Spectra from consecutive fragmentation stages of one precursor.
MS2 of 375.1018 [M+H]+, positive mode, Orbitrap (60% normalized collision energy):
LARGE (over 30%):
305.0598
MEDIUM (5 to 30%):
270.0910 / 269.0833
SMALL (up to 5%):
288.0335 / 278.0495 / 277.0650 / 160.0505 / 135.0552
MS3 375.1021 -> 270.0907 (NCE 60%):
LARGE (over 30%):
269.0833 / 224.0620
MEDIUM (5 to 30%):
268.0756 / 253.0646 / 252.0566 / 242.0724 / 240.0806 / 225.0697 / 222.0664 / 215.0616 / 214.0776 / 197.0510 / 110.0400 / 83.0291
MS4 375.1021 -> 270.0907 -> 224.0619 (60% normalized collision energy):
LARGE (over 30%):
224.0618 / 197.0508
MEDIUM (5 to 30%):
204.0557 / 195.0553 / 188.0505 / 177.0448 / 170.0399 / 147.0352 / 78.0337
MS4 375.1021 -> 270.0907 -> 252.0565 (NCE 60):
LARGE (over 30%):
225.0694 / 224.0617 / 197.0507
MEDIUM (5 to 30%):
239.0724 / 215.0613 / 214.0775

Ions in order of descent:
C18H17ClFN4O2+ -(C4H6ClO)-> C14H11FN4O+ -(CH4NO)-> C13H7FN3+
C18H17ClFN4O2+ -(C4H6ClO)-> C14H11FN4O+ -(H4N)-> C14H7FN3O+
Formula: C18H16ClFN4O2
Smiles: Nc1cc2c(Nc3ccc(F)c(Cl)c3)ncnc2cc1OC1CCOC1
